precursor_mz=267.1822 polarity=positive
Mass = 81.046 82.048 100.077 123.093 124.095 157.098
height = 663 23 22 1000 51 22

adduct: [M+H]+
neutral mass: 266.1743
candidate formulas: C10H23FN4O3 (-1.9 ppm), C13H22N4O2 (+2.4 ppm), C11H27N2O3P (-3.8 ppm), C8H23ClN8 (+5.6 ppm); 6 CHNOPSFCl formulas within 10 ppm
formula: C13H22N4O2
precursor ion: C13H23N4O2+
fragments: 123.093 C7H11N2+; 81.046 C4H5N2+
smiles: COC1CC(C(N)=O)N(Cc2cnn(C(C)C)c2)C1
instrument: Bruker timsTOF Pro 2
collision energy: 20/40/60 eV combined
ccs: 164.4
